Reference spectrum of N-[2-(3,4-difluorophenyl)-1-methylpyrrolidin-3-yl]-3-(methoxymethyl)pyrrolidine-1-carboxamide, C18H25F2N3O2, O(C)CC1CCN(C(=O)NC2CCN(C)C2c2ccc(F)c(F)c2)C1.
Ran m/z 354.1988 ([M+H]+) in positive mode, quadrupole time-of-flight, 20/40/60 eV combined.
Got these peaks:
m/z,INTENSITY (%),assignment
354.1995,67,C18H26F2N3O2+
239.0997,100,C12H13F2N2O+
196.0937,18,C11H12F2N+
194.0781,7,C11H10F2N+
182.0781,6,C10H10F2N+
165.0514,5,C10H7F2+
164.0345,6,
153.0514,4,C9H7F2+
142.0868,12,C7H12NO2+
133.0452,4,C9H6F+
127.0356,5,C7H5F2+
116.1075,54,C6H14NO+
84.0814,7,C5H10N+
